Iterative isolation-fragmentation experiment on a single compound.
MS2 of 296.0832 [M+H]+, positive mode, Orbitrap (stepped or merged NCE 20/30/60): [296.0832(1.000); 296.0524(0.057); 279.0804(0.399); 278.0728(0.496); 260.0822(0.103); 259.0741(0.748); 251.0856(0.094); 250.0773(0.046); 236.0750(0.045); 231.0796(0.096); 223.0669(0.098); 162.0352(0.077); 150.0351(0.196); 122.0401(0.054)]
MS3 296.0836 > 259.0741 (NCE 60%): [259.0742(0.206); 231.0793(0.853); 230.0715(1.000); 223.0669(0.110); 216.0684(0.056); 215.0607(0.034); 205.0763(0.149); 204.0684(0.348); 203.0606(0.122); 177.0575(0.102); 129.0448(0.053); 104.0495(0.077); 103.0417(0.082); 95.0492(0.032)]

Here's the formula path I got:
C16H11FN3O2+ -(FH2O)-> C16H9N3O+
Formula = C16H10FN3O2
Name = 5'-fluoroindirubinoxime
Smiles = O=Nc1c(-c2c(O)[nH]c3ccc(F)cc23)[nH]c2ccccc12
